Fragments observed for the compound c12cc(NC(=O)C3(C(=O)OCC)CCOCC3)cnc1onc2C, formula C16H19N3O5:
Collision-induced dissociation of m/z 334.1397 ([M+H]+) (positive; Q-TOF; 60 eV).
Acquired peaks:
BIG PEAKS (over 30%) at m/z 107.0246	119.0247	120.0561	121.0404	135.0197	176.0461.
MID-SIZE PEAKS (5 to 30%) at m/z 64.0195	79.0301	80.0140	91.0298	92.0139	93.0458	148.0512	149.0356.
SMALL PEAKS (up to 5%) at m/z 78.0347	99.0447.
